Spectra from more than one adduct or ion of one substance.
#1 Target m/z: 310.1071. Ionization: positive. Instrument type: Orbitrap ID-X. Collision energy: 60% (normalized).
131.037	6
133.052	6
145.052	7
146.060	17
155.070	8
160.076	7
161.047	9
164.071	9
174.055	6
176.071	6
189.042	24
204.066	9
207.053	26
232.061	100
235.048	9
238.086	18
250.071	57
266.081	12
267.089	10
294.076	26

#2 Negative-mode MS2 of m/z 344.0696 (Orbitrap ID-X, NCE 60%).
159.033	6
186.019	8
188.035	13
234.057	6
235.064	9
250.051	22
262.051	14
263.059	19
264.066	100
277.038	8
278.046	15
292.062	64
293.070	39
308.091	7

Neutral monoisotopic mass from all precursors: 309.0998 from 310.1071 as [M+H]+; 309.1002 from 344.0696 as [M+Cl]-.
formula	C18H15NO4
fragments	from the [M+H]+ precursor, 294.076 C17H12NO4+, 238.086 C15H12NO2+, 232.061 C12H10NO4+, 189.042 C10H7NO3+, 146.060 C9H8NO+
smiles	COc1cc(OC)c2c(=O)c(C(=O)c3ccccc3)c[nH]c2c1
name	3-benzoyl-5,7-dimethoxyquinolin-4-ol
